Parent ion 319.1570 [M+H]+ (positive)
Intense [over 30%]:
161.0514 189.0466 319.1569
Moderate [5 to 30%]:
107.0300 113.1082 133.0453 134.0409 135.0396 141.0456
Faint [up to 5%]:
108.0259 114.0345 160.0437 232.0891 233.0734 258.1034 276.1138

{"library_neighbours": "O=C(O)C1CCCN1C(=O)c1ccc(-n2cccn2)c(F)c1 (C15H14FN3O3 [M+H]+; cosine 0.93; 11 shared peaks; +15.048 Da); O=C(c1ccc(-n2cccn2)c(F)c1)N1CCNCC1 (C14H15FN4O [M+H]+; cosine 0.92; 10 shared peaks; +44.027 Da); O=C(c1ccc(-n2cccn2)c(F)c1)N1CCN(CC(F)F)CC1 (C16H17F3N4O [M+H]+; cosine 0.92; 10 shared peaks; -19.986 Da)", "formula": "C16H19FN4O2", "smiles": "O=C(c1ccc(-n2cccn2)c(F)c1)N1CCN(CCO)CC1", "instrument": "Bruker timsTOF Pro 2", "collision_energy": "20/40/60 eV combined", "ccs": "182.5"}
